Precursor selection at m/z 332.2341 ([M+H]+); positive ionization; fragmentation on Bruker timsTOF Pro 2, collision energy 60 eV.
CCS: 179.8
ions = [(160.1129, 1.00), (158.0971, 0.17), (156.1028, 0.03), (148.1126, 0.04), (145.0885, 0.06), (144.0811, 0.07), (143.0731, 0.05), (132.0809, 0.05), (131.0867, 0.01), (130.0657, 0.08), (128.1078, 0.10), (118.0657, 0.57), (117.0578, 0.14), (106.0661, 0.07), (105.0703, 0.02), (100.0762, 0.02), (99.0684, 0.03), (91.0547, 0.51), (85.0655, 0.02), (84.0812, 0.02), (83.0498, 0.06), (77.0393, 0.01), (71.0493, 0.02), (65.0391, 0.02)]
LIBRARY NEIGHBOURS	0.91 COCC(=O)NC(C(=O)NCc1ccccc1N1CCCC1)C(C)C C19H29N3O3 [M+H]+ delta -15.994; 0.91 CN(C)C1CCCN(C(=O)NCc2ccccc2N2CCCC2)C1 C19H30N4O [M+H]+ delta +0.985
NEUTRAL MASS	331.2260
FORMULA	C19H29N3O2
FRAGMENTS	160.1129 C11H14N+; 158.0971 C11H12N+; 118.0657 C8H8N+; 117.0578 C8H7N+; 91.0547 C7H7+
DIAGNOSTIC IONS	91.0547 = benzyl/tropylium
SMILES	CCN(CC1CCCO1)C(=O)NCc1ccccc1N1CCCC1
NAME	3-ethyl-3-[(oxolan-2-yl)methyl]-1-{[2-(pyrrolidin-1-yl)phenyl]methyl}urea
